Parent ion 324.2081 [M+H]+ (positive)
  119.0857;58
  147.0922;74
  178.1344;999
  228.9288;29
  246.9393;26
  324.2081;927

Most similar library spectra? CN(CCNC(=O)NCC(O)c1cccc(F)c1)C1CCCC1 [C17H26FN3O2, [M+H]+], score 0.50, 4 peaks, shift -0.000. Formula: C20H25N3O. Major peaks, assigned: 178.1344 C10H16N3+, 147.0922 C9H11N2+, 119.0857 C9H11+. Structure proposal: CCc1ccc(CC(=O)N2CCC(c3nccc(C)n3)CC2)cc1. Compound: 2-(4-ethylphenyl)-1-[4-(4-methylpyrimidin-2-yl)piperidin-1-yl]ethan-1-one. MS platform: Orbitrap ID-X. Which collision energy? 20% (normalized).
